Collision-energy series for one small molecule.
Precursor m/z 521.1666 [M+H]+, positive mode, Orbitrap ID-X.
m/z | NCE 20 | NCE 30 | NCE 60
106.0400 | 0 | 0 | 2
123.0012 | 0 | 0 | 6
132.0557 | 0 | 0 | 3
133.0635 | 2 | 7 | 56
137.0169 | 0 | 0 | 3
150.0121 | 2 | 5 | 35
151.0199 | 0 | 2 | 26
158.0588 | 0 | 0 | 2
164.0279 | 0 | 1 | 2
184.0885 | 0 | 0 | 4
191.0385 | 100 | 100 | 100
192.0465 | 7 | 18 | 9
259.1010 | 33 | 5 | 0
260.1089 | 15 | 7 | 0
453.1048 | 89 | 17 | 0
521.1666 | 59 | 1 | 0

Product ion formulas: 453.1048 C22H21N4O3S2+, 259.1010 C13H15N4S+, 192.0465 C8H8N4S+, 191.0385 C8H7N4S+. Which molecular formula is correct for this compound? C27H28N4O3S2. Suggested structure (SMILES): Cc1cc(OCc2nnc(SC3CCCC3)n2-c2cccnc2)ccc1-c1ccc(S(C)(=O)=O)cc1.
